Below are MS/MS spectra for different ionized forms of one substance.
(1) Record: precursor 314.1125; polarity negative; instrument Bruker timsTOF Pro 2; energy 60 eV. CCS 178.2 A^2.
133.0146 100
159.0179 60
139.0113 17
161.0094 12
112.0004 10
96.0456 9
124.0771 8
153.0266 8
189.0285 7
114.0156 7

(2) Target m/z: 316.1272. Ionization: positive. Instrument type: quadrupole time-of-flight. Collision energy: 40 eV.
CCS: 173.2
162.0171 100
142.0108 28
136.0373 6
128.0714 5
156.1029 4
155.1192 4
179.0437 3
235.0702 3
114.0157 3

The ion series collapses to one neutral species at 315.1198 from 314.1125 as [M-H]-; 315.1199 from 316.1272 as [M+H]+.
1. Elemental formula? C14H16F3N3O2
2. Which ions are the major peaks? from the [M-H]- precursor, 161.0094 C6H2F3NO-; 159.0179 C6H2F3N2-; 139.0113 C6HF2N2-; 133.0146 C5H2F3N-; 112.0004 C5F2N-
3. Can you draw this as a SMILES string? O=C(NC1CN(C(=O)c2c[nH]c(C(F)(F)F)c2)C1)C1CCC1
